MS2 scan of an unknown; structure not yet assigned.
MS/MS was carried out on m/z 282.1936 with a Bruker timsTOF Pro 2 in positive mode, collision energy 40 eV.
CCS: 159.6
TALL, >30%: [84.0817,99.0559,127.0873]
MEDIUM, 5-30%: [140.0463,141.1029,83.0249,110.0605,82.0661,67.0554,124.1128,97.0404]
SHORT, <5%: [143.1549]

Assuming [M+H]+, subtracting the adduct gives 282.1936 - 1.0073 = 281.1863 Da for the neutral.
Mass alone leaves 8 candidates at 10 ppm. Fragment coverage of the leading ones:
C10H24FN5O3 0.0 ppm, 34%
C13H23N5O2 +4.1 ppm, 100%
C8H24ClN9 +7.1 ppm, 44%
C8H21F2N9 -8.8 ppm, 78%
The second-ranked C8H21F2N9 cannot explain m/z 140.0463, whereas C13H23N5O2 assigns it as C5H6N3O2+.
Of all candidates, C13H23N5O2 explains the product ions best (+4.1 ppm, RDBE 5).
How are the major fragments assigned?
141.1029 C7H13N2O+, loss of C6H11N3O
140.0463 C5H6N3O2+, loss of C8H18N2
127.0873 C6H11N2O+, loss of C7H13N3O
99.0559 C4H7N2O+, loss of C9H17N3O
84.0817 C5H10N+, loss of C8H14N4O2; tetrahydropyridinium (piperidine type)
It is N-[(3-methyl-1,2,4-oxadiazol-5-yl)methyl]-4-[(propan-2-yl)amino]piperidine-1-carboxamide, C13H23N5O2; SMILES string Cc1noc(CNC(=O)N2CCC(NC(C)C)CC2)n1.
